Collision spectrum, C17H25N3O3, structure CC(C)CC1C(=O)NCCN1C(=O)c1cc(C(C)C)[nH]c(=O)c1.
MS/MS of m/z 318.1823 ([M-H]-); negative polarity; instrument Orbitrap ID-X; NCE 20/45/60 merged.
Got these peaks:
SMALL PEAKS [up to 5%]:
135.0683 [C8H9NO-]
MID-SIZE PEAKS [5 to 30%]:
41.9980 [CNO-]	108.0813 [C7H10N-]	136.0761 [C8H10NO-]
BIG PEAKS [over 30%]:
318.1823 [C17H24N3O3-]
